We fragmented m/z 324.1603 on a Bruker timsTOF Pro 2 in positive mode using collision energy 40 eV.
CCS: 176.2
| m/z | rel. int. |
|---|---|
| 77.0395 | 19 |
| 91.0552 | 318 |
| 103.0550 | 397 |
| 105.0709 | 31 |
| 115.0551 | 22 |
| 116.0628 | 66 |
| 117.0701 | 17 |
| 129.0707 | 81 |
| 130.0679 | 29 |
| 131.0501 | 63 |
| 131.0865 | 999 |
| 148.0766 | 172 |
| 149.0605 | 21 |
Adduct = [M+H]+
Neutral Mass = 323.1521
Precursor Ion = C20H22NO3+
Formula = C20H21NO3
Rdbe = 11
Groups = carboxylic acid, amide, benzene ring
Smiles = O=C(O)c1ccccc1CCNC(=O)C1(c2ccccc2)CCC1
